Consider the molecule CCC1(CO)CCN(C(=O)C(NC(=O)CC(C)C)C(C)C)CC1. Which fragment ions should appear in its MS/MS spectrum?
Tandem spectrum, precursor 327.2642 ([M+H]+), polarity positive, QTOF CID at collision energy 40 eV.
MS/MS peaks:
72.0814 = 12 C4H10N+
84.0814 = 4 C5H10N+
126.1282 = 15 C8H16N+
144.1386 = 100 C8H18NO+
CCS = 182.9
